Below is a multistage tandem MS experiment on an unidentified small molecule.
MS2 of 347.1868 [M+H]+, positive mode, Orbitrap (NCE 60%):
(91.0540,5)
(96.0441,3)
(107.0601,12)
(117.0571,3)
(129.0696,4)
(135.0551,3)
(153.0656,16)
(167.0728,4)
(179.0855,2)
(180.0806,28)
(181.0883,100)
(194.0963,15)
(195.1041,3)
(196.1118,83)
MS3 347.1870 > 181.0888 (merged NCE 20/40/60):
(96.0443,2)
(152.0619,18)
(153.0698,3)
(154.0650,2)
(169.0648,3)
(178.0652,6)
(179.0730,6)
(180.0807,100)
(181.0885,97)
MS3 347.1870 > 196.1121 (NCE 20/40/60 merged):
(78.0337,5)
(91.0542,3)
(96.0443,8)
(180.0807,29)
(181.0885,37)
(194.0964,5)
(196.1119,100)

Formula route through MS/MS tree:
C21H23N4O+ -(C8H12N3O)-> C13H11N+
C21H23N4O+ -(C7H9N3O)-> C14H14N+
Q: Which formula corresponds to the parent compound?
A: C21H22N4O
Q: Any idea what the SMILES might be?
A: N(C(=O)c1n[nH]c2c1CCC2)C(Cc1ccc(C)cc1)c1ccccn1
